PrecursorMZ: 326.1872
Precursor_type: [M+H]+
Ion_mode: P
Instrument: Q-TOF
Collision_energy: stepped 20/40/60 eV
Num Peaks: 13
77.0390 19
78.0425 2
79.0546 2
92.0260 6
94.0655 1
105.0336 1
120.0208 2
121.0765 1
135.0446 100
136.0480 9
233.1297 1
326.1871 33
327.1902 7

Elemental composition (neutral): C19H23N3O2
double_bond_equivalents: 10
SMILES: COc1ccccc1C(=O)N(Cc1cccnc1)CC1CCNC1
